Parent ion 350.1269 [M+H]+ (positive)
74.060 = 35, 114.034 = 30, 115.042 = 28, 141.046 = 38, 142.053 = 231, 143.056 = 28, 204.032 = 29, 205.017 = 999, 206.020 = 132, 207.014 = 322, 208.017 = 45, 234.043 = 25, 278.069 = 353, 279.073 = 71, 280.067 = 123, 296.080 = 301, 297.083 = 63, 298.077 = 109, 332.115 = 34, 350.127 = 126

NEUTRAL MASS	349.1193
FORMULA	C17H20ClN3O3
PRECURSOR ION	C17H21ClN3O3+
GROUPS	amide, alcohol, benzene ring, pyrazole, aryl chloride
SMILES	O=C(NCC(O)COCC1CC1)c1ccn(-c2cccc(Cl)c2)n1
INSTRUMENT	Bruker timsTOF Pro 2
COLLISION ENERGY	20/40/60 eV combined
CCS	189.4
